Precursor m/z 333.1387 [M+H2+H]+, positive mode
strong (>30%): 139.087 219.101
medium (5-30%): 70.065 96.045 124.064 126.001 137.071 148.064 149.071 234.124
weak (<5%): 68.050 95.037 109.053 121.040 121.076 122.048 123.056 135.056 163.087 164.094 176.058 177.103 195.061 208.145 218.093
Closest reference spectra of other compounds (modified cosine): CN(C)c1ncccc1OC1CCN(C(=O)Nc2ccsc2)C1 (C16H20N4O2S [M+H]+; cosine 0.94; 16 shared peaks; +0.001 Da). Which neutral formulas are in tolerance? C15H23ClN2O2S (-3.3 ppm), C15H20ClFN2O3 (+3.4 ppm), C13H17ClF2N6 (-4.1 ppm); 68 CHNOPSFCl formulas within 10 ppm. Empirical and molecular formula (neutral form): C15H23ClN2O2S. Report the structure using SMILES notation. CC(C)(C)C(O)CN1CCN(C(=O)c2ccc(Cl)s2)CC1. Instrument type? Bruker timsTOF Pro 2. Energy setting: 40 eV. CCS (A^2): 171.4.
